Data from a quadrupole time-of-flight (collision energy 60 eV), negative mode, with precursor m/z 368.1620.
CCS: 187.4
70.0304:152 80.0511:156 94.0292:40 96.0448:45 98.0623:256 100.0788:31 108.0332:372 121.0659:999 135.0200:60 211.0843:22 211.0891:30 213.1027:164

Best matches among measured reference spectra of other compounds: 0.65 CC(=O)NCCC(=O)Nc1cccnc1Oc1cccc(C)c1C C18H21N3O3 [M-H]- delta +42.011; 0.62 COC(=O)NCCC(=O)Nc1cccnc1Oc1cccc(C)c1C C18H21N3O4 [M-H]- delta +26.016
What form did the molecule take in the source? [M-H]-
Anyone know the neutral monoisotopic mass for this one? 369.1689
What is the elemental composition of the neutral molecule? C20H23N3O4
Which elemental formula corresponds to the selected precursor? C20H22N3O4-
Fragmentation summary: 121.0659 C8H9O-; 108.0332 C5H4N2O-; 98.0623 C5H8NO-
Annotation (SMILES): c1(C)c(C)cccc1Oc1ncccc1NC(=O)C(=O)N1CCCC(O)C1
